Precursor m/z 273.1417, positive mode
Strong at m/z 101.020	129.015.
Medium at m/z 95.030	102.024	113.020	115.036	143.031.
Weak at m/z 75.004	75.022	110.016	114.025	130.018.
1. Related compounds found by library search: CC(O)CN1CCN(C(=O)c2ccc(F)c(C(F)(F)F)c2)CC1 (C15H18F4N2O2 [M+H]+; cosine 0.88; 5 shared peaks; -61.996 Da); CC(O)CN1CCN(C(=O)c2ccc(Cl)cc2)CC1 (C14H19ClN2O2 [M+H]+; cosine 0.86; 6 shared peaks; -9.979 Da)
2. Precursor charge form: [M+H]+
3. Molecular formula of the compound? C13H18F2N2O2
4. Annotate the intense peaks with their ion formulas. 129.015 C6H3F2O+, 115.036 C6H5F2+, 113.020 C6H3F2+, 101.020 C5H3F2+, 95.030 C6H4F+
5. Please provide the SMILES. CC(C)NC(=O)NC(C)COc1ccc(F)cc1F
6. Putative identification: 1-[1-(2,4-difluorophenoxy)propan-2-yl]-3-(propan-2-yl)urea
7. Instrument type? Bruker timsTOF Pro 2
8. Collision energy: 60 eV
9. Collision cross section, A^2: 161.2
